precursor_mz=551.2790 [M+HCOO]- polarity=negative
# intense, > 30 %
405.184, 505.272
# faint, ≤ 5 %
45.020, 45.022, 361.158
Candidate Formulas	C25H44F2N2O2S2 (-0.8 ppm), C27H42N2O5S (-1.3 ppm), C18H41F2N6O6P (+2.9 ppm), C19H42Cl2F2N8O (-3.7 ppm), C18H43ClN6O8 (-4.5 ppm); 98 CHNOPSFCl formulas within 5 ppm
Formula	C27H42N2O5S
Neutral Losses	CH2O2 (formic acid from the adduct) to 505.272
Smiles	C1(O)CC(=O)NC(C(C)=Cc2csc(C)n2)CC2OC2(C)CCCC(C)C(O)C(C)C(=O)C1(C)C
Name	Ixabepilone
Instrument	Orbitrap ID-X
Collision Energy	15% (normalized)
